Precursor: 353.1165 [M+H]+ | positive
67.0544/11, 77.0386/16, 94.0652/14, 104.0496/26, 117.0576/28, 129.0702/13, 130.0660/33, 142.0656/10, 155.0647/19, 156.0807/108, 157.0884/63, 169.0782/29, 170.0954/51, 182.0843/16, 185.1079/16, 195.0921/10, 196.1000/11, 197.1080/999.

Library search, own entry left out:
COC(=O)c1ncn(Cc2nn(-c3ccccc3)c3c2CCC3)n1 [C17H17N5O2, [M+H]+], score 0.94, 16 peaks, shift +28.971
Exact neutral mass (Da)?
352.1091
Possible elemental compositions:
C19H17ClN4O (+0.4 ppm), C22H18F2S (-1.4 ppm), C10H22F2N2O7S (-6.7 ppm), C18H18F2O5 (-8.5 ppm); 105 CHNOPSFCl formulas within 10 ppm
Candidate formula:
C19H17ClN4O
Assigned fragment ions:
197.1080 C13H13N2+
Unsaturation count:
13
What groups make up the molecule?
amide; benzene ring; pyridine; pyrazole; aryl chloride
Suggested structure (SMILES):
O=C(NCc1nn(-c2ccccc2)c2c1CCC2)c1cc(Cl)ccn1
Which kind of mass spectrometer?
Bruker timsTOF Pro 2
CE:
40 eV
Collision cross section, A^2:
186.8
